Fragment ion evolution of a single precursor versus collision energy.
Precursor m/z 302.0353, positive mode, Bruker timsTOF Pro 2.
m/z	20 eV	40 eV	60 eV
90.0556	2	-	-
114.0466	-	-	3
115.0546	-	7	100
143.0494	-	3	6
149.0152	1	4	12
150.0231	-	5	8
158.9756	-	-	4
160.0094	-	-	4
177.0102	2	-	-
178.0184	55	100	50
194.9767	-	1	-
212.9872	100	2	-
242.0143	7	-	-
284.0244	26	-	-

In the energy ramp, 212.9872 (C10H7Cl2O+) starts as the base peak and 115.0546 (C9H7+) ends as it.
Precursor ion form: [M+H]+. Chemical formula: C13H13Cl2NO3. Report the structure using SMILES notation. O=C(O)CCNC(=O)C1CC1c1cccc(Cl)c1Cl. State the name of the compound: 3-{[2-(2,3-dichlorophenyl)cyclopropyl]formamido}propanoic acid.
